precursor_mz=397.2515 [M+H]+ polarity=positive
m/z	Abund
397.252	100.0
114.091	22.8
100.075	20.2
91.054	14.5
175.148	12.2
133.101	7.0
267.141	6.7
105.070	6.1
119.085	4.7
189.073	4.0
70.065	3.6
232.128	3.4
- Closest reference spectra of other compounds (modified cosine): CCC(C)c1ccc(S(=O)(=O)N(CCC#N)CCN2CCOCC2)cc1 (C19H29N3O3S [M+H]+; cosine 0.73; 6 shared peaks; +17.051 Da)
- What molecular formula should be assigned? C21H36N2O3S
- Putative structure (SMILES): CC(C)c1cc(C(C)C)c(S(=O)(=O)NCCN2CCOCC2)c(C(C)C)c1
- Compound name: 2,4,6-triisopropyl-N-[2-(4-morpholinyl)ethyl]benzenesulfonamide
- Which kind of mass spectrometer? Orbitrap ID-X
- Energy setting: stepped or merged NCE 20/45/60
